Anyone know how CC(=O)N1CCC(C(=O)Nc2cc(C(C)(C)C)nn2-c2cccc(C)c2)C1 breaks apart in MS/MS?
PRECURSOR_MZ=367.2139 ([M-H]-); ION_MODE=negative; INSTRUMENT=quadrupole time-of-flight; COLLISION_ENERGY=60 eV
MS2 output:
intense, above 30% of base peak: 212.1185 [C13H14N3-]	228.1505 [C14H18N3-]	309.1709 [C18H21N4O-]
moderate, 5-30%: 98.0613 [C5H8NO-]	282.1606 [C17H20N3O-]	325.2017 [C19H25N4O-]	351.1809 [C20H23N4O2-]
CCS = 203.6
